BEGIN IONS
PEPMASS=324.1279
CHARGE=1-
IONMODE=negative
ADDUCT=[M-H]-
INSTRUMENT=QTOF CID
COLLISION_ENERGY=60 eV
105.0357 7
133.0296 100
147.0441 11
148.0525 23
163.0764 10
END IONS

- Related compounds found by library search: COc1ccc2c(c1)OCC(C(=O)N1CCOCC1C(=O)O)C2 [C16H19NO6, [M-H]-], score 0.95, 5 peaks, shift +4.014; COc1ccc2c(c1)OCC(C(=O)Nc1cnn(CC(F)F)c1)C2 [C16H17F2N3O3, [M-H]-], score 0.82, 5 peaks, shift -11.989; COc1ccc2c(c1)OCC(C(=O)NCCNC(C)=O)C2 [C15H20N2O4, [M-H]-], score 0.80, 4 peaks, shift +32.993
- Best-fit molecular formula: C16H23NO4S
- Which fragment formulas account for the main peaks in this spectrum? 148.0525 C9H8O2-, 147.0441 C9H7O2-, 133.0296 C8H5O2-
- Predicted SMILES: COc1ccc2c(c1)OCC(C(=O)NC(CCO)CSC)C2
- What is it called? N-[4-hydroxy-1-(methylsulfanyl)butan-2-yl]-7-methoxy-3,4-dihydro-2H-1-benzopyran-3-carboxamide
